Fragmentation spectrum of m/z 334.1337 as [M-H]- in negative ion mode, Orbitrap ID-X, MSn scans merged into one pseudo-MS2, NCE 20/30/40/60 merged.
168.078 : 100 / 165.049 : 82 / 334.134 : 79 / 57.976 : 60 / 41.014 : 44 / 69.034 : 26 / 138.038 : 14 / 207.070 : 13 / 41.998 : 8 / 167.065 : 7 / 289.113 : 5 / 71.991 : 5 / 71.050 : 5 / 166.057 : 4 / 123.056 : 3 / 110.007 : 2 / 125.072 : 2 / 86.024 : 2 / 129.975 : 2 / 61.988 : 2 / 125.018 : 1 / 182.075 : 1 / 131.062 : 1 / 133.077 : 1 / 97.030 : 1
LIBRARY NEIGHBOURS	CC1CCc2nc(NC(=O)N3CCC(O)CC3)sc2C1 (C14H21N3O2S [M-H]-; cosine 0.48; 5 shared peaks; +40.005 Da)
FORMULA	C15H21N5O2S
FRAGMENTS	289.113 C14H17N4OS-; 207.070 C9H11N4S-; 71.050 C4H7O-; 69.034 C4H5O-; 41.998 CNO-
DIAGNOSTIC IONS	41.998 = cyanate
SMILES	NC(=O)C1(O)CCN(c2nn3cc(C4CCCC4)nc3s2)CC1
